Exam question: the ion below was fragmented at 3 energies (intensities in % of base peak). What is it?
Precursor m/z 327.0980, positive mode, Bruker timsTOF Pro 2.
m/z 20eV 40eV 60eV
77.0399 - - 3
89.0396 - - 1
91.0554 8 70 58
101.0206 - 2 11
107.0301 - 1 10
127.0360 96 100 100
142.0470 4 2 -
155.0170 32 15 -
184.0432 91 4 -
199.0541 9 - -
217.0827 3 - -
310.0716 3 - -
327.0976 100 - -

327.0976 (C15H17F2N2O2S+) rules the low-energy spectrum, and 127.0360 (C7H5F2+) rules the high-energy one.
adduct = [M+H]+
formula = C15H16F2N2O2S
name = 3-({[(2,6-difluorophenyl)methyl]amino}methyl)-N-methylbenzene-1-sulfonamide
smiles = CNS(=O)(=O)c1cccc(CNCc2c(F)cccc2F)c1
